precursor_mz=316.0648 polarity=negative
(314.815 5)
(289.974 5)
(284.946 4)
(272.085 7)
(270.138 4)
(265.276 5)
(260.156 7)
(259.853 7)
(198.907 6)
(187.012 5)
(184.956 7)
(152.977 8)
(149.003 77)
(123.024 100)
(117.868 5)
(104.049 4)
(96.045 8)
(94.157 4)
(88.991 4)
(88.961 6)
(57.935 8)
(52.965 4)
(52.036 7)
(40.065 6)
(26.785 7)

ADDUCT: [M-H]-
CANDIDATE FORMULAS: C16H15NO4S (-0.3 ppm), C11H22Cl2NO3P (+2.0 ppm), C11H10F3N5O3 (-4.7 ppm); 56 CHNOPSFCl formulas within 10 ppm
FORMULA: C16H15NO4S
PRECURSOR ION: C16H14NO4S-
SMILES: COc1cc(NC(=O)C2CC2c2ccsc2)ccc1C(=O)O
INSTRUMENT: Bruker timsTOF Pro 2
COLLISION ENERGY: 40 eV
CCS: 197.4
